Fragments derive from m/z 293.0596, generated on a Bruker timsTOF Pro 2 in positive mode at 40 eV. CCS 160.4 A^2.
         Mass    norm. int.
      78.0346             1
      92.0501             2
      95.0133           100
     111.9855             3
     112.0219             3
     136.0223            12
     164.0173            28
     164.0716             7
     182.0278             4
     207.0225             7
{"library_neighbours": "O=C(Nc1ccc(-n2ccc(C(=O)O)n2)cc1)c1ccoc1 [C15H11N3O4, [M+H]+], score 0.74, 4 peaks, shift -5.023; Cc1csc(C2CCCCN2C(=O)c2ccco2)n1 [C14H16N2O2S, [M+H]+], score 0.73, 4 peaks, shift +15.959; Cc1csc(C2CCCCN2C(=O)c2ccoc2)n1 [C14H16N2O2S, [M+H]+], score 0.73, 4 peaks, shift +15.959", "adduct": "[M+H]+", "formula": "C13H12N2O4S", "fragments": "164.0173 C8H6NOS+; 136.0223 C7H6NS+; 95.0133 C5H3O2+", "rdbe": "9", "smiles": "O=C(O)c1csc(C2CCCN2C(=O)c2ccco2)n1"}
